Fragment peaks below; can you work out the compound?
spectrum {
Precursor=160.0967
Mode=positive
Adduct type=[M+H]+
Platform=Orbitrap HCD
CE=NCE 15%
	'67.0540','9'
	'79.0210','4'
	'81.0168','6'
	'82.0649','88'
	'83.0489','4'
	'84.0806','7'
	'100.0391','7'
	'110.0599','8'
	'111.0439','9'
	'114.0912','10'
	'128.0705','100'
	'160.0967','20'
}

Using [M+H]+, the arithmetic 160.0967 - 1.0073 gives 159.0894 Da for M.
A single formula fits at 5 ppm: C7H13NO3 (-0.8 ppm; RDBE 2).
MS2 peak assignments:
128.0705 C6H10NO2+, loss of methanol (CH4O)
114.0912 C6H12NO+, loss of formic acid (or H2O + CO) (CH2O2)
111.0439 C6H7O2+, loss of CH7NO
82.0649 C5H8N+, loss of C2H6O3
67.0540 C5H7+, loss of C2H7NO3
Substructure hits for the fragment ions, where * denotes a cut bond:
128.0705 *C1(C(N)C(=O)O)CCC1
114.0912 *C(N)C1(OC)CCC1
111.0439 *C(C(=O)O)C1(*)CCC1
82.0649 *C(N)C1(*)CCC1
Taken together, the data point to 2-Amino-2-(1-methoxycyclobutyl)acetic acid (C7H13NO3; COC1(C(N)C(=O)O)CCC1).
